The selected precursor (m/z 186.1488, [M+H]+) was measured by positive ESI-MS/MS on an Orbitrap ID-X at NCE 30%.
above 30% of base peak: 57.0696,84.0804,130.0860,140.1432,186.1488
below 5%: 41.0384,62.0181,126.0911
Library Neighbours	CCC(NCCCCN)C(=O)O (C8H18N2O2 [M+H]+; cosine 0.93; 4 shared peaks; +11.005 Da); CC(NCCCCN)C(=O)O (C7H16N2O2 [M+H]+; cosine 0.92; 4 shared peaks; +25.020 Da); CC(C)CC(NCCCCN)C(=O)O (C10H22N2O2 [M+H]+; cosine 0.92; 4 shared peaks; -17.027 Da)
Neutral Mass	185.1416
Formula	C10H19NO2
Diagnostic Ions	84.0804 = tetrahydropyridinium (piperidine type), 57.0696 = butyl cation
Groups	carboxylic acid; tertiary amine; piperidine
Smiles	C(C(C)C)N1CCCCC1C(=O)O
